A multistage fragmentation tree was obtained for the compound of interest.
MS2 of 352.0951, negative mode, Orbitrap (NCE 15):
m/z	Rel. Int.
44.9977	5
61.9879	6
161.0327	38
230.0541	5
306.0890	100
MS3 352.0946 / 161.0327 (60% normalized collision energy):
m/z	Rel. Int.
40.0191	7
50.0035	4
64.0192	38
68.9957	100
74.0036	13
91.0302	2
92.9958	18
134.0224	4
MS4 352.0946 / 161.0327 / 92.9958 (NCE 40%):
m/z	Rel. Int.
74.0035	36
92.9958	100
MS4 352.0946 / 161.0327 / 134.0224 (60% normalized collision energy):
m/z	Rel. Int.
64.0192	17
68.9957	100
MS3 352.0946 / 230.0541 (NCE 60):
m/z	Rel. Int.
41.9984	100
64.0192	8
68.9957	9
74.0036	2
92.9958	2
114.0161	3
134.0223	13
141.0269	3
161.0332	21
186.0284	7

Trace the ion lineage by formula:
C13H17F3N3O3S-, minus C7H13NO3S gives C6H4F3N2-, minus CHN gives C5H3F3N-
C13H17F3N3O3S-, minus C4H10O2S gives C9H7F3N3O-
Question: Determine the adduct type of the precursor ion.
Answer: [M+HCOO]-
Question: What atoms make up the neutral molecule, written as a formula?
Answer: C12H16F3N3OS
Question: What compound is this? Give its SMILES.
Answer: CC(C)SCCNC(=O)Nc1cc(C(F)(F)F)ccn1
